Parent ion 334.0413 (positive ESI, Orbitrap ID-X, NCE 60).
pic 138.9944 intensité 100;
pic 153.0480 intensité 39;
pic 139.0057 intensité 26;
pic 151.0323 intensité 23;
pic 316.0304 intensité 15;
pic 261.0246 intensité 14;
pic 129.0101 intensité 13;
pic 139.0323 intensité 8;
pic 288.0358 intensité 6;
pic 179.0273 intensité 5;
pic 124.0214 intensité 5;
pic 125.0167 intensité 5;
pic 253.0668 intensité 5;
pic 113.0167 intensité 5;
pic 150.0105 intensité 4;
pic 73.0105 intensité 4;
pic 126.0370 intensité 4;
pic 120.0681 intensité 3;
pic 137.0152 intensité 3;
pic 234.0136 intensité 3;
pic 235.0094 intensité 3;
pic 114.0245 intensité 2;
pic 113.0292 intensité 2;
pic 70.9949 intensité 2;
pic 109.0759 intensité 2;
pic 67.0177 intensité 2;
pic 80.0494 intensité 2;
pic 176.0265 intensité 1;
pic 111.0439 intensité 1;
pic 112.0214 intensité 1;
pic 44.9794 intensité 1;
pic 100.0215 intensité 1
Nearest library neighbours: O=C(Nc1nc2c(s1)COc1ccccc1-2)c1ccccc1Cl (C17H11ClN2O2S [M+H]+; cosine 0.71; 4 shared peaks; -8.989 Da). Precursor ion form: [M+H]+. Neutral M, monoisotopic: 333.0339. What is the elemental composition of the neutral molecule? C15H12ClN3O2S. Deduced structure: Cc1nc2scc(C)n2c(=O)c1NC(=O)c1ccc(Cl)cc1.
